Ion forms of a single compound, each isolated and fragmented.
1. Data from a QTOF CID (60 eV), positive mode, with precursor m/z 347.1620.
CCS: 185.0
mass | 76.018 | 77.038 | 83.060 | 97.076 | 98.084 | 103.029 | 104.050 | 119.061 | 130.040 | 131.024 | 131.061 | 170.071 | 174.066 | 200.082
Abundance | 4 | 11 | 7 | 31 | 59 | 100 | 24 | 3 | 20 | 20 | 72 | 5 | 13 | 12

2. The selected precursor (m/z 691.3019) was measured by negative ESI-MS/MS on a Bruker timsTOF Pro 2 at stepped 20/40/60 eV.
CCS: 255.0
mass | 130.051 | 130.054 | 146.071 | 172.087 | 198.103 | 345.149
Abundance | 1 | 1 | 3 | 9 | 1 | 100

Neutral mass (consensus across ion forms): 346.1547 from 347.1620 as [M+H]+; 346.1546 from 691.3019 as [2M-H]-
1. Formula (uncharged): C19H18N6O
2. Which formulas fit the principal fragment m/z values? from the [M+H]+ precursor, 131.061 C8H7N2+; 130.040 C7H4N3+; 103.029 C6H3N2+; 98.084 C5H10N2+; 97.076 C5H9N2+
3. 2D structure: N#Cc1ccc(C(=O)N2CCN(Cc3nc4ccccc4[nH]3)CC2)nc1
